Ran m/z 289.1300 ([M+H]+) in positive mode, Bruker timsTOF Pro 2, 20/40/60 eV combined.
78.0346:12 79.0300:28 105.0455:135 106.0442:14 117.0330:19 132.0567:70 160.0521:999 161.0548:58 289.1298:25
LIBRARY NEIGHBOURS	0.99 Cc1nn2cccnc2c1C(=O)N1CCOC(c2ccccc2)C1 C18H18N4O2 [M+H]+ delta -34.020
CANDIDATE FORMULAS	C13H24Cl2F2 (+1.4 ppm), C14H16N4O3 (+1.7 ppm), C8H17N8O2P (+5.3 ppm); 28 CHNOPSFCl formulas within 10 ppm
FORMULA	C14H16N4O3
PRECURSOR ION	C14H17N4O3+
SMILES	Cc1nn2cccnc2c1C(=O)N1CCC(C)(C(=O)O)C1
